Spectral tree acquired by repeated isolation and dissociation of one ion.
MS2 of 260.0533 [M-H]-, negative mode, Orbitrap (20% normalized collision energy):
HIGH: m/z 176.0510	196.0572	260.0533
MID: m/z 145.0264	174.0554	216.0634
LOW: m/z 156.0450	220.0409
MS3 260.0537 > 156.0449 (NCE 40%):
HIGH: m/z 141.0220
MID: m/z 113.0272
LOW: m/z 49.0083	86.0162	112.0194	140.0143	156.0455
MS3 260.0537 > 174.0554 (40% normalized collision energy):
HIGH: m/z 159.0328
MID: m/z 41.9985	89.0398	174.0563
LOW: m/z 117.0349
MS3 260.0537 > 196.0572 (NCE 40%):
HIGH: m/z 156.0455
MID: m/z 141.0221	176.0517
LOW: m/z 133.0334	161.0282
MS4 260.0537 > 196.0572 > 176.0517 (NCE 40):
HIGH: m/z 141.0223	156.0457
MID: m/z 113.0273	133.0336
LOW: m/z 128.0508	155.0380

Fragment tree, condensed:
C11H9F3NO3- -(CH3F3O2)-> C10H6NO-
C11H9F3NO3- -(CHF3O)-> C10H8NO2-
C11H9F3NO3- -(CHFO2)-> C10H8F2NO- -(FH)-> C10H7FNO-
Q: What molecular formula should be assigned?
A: C11H10F3NO3
Q: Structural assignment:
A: CN(CC(=O)O)C(=O)c1cccc(C(F)(F)F)c1
